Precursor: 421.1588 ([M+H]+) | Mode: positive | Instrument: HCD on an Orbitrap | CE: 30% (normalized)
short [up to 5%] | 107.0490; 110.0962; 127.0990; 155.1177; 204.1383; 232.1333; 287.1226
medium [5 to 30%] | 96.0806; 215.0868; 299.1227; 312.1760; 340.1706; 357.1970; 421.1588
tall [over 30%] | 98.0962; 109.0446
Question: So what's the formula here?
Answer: C21H25FN2O4S
Question: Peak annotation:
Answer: 299.1227 C14H20FN2O2S+; 232.1333 C14H18NO2+; 204.1383 C13H18NO+; 127.0990 C7H13NO+; 109.0446 C7H6F+; 107.0490 C7H7O+; 98.0962 C6H12N+; 96.0806 C6H10N+
Question: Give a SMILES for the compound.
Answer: O(CC(=O)N1CCC(CNS(=O)(=O)Cc2cccc(F)c2)CC1)c1ccccc1
